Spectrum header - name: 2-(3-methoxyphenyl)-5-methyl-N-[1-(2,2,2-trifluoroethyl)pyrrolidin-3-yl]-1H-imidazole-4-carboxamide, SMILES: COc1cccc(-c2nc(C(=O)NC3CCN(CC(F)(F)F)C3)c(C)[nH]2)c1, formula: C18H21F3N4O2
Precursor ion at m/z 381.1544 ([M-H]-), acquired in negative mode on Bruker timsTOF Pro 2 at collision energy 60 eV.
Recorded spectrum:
# >30%
144.0694, 172.0637
# 5-30%
118.0304, 143.0610
# <5%
186.0784, 107.0260, 187.0874, 90.0334
Collision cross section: 199.8
